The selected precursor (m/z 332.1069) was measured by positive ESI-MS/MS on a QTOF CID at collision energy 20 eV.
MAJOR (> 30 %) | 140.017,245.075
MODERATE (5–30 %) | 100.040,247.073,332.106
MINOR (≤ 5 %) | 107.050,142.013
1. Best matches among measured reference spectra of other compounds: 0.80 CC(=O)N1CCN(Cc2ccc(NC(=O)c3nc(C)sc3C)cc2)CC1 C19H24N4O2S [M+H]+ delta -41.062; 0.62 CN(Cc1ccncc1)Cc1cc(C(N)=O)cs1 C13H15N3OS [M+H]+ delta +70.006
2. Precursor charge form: [M+H]+
3. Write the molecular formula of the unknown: C16H17N3O3S
4. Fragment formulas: 245.075 C13H13N2OS+; 140.017 C6H6NOS+; 100.040 C4H6NO2+
5. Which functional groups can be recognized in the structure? amide, carbamate, benzene ring, thiazole
6. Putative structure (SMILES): Cc1nc(C)c(C(=O)Nc2ccc(CN3CCOC3=O)cc2)s1
